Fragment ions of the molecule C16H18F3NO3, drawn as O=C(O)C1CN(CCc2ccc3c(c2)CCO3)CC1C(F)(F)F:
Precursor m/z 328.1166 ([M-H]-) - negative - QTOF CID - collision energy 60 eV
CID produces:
85.0094:22
96.0249:100
116.0295:6
116.0328:5
132.0584:15 C9H8O-
170.0613:2 C11H8NO-
Ion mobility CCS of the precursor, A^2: 192.5
